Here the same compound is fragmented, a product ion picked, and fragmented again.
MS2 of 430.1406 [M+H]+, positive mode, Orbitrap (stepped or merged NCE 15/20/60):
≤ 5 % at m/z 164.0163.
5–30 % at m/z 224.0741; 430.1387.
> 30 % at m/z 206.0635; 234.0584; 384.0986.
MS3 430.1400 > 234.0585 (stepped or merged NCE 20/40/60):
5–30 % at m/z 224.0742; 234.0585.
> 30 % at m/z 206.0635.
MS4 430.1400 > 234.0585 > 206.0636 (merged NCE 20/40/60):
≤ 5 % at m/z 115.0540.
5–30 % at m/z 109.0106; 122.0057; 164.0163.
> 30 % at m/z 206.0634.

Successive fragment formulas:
C19H23F3N3O3S+ -(C7H11F3N2O)-> C12H12NO2S+ -(CO)-> C11H12NOS+
formula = C19H22F3N3O3S
smiles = C1CC(C)Cc2sc(NC(=O)Cn3nc(C(F)(F)F)cc3C)c(C(=O)OCC)c21
